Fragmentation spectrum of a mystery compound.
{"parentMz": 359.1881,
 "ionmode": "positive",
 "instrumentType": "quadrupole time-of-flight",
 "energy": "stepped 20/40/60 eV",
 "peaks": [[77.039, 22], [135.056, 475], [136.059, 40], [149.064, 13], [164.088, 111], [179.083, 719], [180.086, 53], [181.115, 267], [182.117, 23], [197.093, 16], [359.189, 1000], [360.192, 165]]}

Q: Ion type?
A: [M+H]+
Q: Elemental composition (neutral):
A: C19H23FN4O2
Q: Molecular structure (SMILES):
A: c12c(C(=O)N3CCC(c4ccc(F)cn4)CC3)n[nH]c1C(C)OC(C)C2
